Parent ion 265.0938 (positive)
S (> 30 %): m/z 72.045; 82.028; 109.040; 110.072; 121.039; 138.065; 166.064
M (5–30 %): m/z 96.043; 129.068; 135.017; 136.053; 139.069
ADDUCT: [M+H]+
CANDIDATE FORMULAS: C11H12N4O4 (+2.5 ppm), C10H17ClN2O4 (-4.4 ppm), C9H9FN8O (-6.9 ppm), C11H15ClF2N2O (+9.2 ppm); 22 CHNOPSFCl formulas within 10 ppm
FORMULA: C11H12N4O4
PRECURSOR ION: C11H13N4O4+
SMILES: c1(-c2noc(CNC(=O)C(=O)NCC)n2)ccco1
INSTRUMENT: Bruker timsTOF Pro 2
COLLISION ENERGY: 40 eV
CCS: 156.0
